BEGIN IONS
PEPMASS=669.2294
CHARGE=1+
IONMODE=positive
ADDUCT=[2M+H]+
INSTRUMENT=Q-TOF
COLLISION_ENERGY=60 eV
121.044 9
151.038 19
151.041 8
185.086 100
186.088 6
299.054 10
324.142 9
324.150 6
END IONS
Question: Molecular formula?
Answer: C15H18N4O3S
Question: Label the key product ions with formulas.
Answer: 185.086 C7H13N4S+
Question: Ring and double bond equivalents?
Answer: 9
Question: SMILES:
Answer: C1CN(c2nnc(C)s2)CCN1C(=O)c1cccc(OC)c1O
